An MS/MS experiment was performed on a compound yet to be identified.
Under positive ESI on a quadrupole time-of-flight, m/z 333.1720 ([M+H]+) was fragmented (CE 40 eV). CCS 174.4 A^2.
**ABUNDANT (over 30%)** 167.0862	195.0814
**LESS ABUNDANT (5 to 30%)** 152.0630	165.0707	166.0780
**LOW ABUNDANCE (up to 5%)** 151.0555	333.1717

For [M+H]+ the neutral molecule weighs 333.1720 - 1.0073 = 332.1647.
Within 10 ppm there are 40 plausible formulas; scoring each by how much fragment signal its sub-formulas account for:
C17H21FN4O2 -0.4 ppm, 100%
C18H25N2O2P -1.9 ppm, 100%
C20H20N4O +3.0 ppm, 100%
C10H18F2N10O +4.3 ppm, 100%
C17H24N4OS -7.1 ppm, 100%
Coverage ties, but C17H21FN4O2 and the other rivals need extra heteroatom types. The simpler C20H20N4O is right (+3.0 ppm; RDBE 13).
Product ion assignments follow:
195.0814 C14H11O+, loss of C6H10N4
167.0862 C13H11+, loss of C7H10N4O
166.0780 C13H10+, loss of C7H11N4O
165.0707 C13H9+, loss of C7H12N4O
152.0630 C12H8+, loss of C8H13N4O
Result: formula C20H20N4O, SMILES Cc1ccccc1-c1ccccc1C(=O)N1CCCn2nncc2C1
